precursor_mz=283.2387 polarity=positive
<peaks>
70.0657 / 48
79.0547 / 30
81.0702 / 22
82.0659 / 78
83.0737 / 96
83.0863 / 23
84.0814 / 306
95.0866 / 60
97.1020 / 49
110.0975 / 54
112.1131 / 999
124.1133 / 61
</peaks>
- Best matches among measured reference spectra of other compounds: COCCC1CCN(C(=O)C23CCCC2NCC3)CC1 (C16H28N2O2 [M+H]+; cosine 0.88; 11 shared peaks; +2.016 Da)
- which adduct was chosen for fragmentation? [M+H]+
- Neutral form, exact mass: 282.2307
- Identify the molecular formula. C16H30N2O2
- What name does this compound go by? 1-[3-(1-aminoethyl)piperidin-1-yl]-2-[(2-methylcyclohexyl)oxy]ethan-1-one
- Proposed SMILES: O(CC(=O)N1CCCC(C(C)N)C1)C1CCCCC1C
- Instrument: Bruker timsTOF Pro 2
- Energy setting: 60 eV
- Collision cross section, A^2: 174.3
